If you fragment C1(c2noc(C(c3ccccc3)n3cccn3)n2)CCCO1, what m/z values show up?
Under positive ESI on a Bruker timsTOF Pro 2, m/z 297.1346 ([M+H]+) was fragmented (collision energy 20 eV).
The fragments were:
71.050 [999] = C4H7O+
131.062 [41] = C8H7N2+
132.045 [277]
134.061 [26]
157.077 [422] = C10H9N2+
159.055 [79] = C9H7N2O+
227.094 [166] = C12H11N4O+
229.098 [286] = C13H13N2O2+
297.137 [54] = C16H17N4O2+
